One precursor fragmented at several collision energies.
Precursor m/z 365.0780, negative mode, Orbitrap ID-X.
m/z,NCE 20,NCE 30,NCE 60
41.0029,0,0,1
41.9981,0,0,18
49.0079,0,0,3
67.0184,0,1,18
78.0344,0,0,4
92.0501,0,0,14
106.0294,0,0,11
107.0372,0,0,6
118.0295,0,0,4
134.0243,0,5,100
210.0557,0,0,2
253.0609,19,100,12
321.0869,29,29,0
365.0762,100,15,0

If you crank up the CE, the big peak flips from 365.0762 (C19H13N2O6-) to 134.0243 (C7H4NO2-).
Adduct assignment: [M-H]-
Based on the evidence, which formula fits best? C19H14N2O6
Name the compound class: Anilides
Predicted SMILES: O=C(Nc1ccc(O)c(C(=O)O)c1)c1cccc(NC(=O)c2ccco2)c1
